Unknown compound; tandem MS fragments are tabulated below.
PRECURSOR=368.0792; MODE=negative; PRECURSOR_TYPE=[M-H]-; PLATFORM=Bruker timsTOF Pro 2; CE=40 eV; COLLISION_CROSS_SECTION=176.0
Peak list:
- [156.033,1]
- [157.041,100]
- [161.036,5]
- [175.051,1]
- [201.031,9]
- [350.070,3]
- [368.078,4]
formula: C19H16ClN3O3
smiles: O=C(Cn1c(=O)[nH]c2ccccc2c1=O)N1CCc2c(Cl)cccc2C1
name: 3-[2-(5-chloro-1,2,3,4-tetrahydroisoquinolin-2-yl)-2-oxoethyl]-1,2,3,4-tetrahydroquinazoline-2,4-dione
